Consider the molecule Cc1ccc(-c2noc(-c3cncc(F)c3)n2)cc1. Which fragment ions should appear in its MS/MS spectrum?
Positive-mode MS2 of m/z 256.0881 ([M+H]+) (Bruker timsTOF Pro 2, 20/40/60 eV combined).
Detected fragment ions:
strong (>30%): 97.033 [C5H4FN+] 256.089 [C14H11FN3O+]
medium (5-30%): 70.022 91.055 96.025 [C5H3FN+] 124.020 131.061 [C8H7N2+] 213.082 228.093 [C13H11FN3+]
weak (<5%): 121.021
CCS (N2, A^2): 164.5
